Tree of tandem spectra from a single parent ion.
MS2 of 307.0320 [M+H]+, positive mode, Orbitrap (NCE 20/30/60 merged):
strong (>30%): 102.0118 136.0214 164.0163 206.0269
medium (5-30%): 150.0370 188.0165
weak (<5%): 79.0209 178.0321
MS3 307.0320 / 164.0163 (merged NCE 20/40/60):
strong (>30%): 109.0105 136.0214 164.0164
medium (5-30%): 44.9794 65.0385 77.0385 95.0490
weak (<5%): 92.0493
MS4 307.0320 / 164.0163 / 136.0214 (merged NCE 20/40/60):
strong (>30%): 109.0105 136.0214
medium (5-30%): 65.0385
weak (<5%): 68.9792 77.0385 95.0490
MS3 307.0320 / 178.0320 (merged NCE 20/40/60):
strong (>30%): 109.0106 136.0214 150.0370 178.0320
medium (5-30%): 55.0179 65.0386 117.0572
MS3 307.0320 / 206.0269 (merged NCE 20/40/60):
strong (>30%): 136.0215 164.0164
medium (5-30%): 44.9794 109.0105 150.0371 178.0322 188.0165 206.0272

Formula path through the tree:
C12H11N4O2S2+, minus C4H5N3OS gives C8H6NOS+, minus CO gives C7H6NS+
C12H11N4O2S2+, minus C3H3N3OS gives C9H8NOS+
C12H11N4O2S2+, minus C2H3N3S gives C10H8NO2S+
Give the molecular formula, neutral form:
C12H10N4O2S2
Elucidated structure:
O=C(CC1Sc2ccccc2NC1=O)Nc1nncs1
